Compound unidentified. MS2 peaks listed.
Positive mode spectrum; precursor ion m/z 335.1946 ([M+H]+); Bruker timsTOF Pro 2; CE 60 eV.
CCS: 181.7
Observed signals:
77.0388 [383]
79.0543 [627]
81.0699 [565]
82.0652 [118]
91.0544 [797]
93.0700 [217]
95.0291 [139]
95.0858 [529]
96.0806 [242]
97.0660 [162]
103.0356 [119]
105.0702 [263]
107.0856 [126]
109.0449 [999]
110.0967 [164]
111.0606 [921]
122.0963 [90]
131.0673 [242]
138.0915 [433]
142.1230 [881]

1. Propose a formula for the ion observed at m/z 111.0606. C7H8F+
2. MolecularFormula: C16H25F3N2O2
3. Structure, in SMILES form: O=C(NC1CCCC(C(F)(F)F)C1)N1CCC2(CCOCC2)C1
